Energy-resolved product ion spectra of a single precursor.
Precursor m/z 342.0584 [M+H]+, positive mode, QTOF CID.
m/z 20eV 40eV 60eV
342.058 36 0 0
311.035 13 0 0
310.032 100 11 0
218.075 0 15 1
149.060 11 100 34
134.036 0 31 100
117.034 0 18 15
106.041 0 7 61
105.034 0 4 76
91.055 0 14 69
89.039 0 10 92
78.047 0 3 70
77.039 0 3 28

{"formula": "C13H15N3O4S2", "smiles": "CCc1nnc(NS(=O)(=O)c2ccc(C)c(C(=O)OC)c2)s1"}
